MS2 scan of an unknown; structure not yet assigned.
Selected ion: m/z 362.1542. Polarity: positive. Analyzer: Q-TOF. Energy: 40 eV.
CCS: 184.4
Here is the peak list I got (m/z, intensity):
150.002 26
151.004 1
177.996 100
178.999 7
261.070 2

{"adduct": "[M+H]+", "formula": "C18H23N3O3S", "groups": "amide, tertiary amine, piperidine, furan, thiazole", "smiles": "O=C(c1cnc(-c2ccco2)s1)N1CCC(N2CCCOCC2)CC1"}
